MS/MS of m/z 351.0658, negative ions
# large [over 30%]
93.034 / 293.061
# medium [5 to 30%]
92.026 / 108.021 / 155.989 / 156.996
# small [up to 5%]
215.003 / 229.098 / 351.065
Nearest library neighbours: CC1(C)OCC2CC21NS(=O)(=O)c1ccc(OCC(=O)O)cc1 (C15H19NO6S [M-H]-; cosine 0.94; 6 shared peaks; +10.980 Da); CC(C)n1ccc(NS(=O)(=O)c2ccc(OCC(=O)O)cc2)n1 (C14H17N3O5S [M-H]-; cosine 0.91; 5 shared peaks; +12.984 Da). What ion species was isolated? [M-H]-. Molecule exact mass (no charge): 352.0729. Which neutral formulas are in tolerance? C15H16N2O6S (+0.5 ppm), C14H21ClO6S (-4.7 ppm), C16H9F5N4 (-4.7 ppm), C11H16N2O11 (-6.6 ppm); 133 CHNOPSFCl formulas within 10 ppm. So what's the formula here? C15H16N2O6S. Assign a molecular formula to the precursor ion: C15H15N2O6S-. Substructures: carboxylic acid, sulfonamide, benzene ring. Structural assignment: Cc1noc(C2CC2)c1NS(=O)(=O)c1ccc(OCC(=O)O)cc1. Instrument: Bruker timsTOF Pro 2. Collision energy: stepped 20/40/60 eV. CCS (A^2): 242.3.
